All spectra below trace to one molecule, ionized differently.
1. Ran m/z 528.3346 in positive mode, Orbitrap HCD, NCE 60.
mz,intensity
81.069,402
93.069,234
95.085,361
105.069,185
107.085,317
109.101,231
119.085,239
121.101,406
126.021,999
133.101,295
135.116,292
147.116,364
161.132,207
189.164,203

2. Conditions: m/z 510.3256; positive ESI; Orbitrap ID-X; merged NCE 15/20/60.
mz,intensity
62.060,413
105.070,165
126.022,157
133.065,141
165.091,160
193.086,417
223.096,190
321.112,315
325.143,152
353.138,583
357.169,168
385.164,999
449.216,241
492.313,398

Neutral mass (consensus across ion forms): 527.3273 from 528.3346 as [M+H]+, 527.3289 from 510.3256 as [M+H-H2O]+
- Proposed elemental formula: C28H49NO6S
- Main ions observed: from the [M+H-H2O]+ precursor, 492.313 C28H46NO4S+, 165.091 C10H13O2+, 126.022 C2H8NO3S+, 105.070 C8H9+
- Name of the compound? Tauro-Obeticholic acid
- Write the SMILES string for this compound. CCC1C(O)C2C3CCC(C(C)CCC(=O)NCCS(=O)(=O)O)C3(C)CCC2C2(C)CCC(O)CC12
